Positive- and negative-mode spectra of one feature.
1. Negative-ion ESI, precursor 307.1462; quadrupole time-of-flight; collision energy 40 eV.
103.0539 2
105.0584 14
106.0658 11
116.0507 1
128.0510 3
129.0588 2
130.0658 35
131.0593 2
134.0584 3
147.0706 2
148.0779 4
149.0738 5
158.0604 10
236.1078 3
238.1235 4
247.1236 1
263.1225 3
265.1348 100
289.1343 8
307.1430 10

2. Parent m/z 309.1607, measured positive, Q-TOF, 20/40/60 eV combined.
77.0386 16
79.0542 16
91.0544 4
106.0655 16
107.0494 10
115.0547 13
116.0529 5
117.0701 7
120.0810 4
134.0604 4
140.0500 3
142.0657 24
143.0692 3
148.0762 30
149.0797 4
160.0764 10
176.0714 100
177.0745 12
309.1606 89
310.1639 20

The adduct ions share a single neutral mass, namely 308.1535 from 307.1462 as [M-H]-, 308.1534 from 309.1607 as [M+H]+.
Formula: C19H20N2O2
Fragments: from the [M-H]- precursor, 265.1348 C17H17N2O-; 158.0604 C10H8NO-; 130.0658 C9H8N-; 106.0658 C7H8N-; 105.0584 C7H7N-
Name: N-[2-methyl-5-(1,2,3,4-tetrahydroisoquinoline-2-carbonyl)phenyl]acetamide
Smiles: CC(=O)Nc1cc(C(=O)N2CCc3ccccc3C2)ccc1C
